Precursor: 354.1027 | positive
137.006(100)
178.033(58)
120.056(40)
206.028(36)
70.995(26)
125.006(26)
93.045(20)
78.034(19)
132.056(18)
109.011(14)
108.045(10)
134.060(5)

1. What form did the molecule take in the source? [M+H]+
2. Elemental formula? C17H15N5O2S
3. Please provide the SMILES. Cc1ccc(-c2nc(C)c(C(=O)NCc3nnc4ccccn34)s2)o1
4. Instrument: Bruker timsTOF Pro 2
5. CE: 60 eV
6. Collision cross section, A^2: 190.8
